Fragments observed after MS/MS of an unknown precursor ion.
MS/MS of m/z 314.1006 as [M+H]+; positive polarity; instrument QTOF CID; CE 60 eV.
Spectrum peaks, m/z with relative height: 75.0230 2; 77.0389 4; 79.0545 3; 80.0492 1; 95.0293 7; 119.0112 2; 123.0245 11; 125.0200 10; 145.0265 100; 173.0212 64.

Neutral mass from [M+H]+: 314.1006 - 1.0073 = 313.0933 Da.
Accurate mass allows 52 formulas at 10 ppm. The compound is C15H14F3NO3 (+2.4 ppm, 8 rings plus double bonds).
How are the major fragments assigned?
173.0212 C8H4F3O+, loss of C7H11NO2
145.0265 C7H4F3+, loss of C8H11NO3
125.0200 C7H3F2+, loss of C8H12FNO3
123.0245 C7H4FO+, loss of C8H11F2NO2
95.0293 C6H4F+, loss of C9H11F2NO3
77.0389 C6H5+, loss of C9H10F3NO3; phenyl
Portions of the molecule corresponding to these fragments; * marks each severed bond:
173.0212 *C(=O)c1ccc(C(F)F)cc1F
145.0265 *c1ccc(C(F)F)cc1F
123.0245 *C(=O)c1ccc(*)cc1F
95.0293 *c1ccc(*)c(F)c1
This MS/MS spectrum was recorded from c1(C(=O)N2C3CCC2C(C(=O)O)C3)ccc(C(F)F)cc1F, which has the formula C15H14F3NO3.
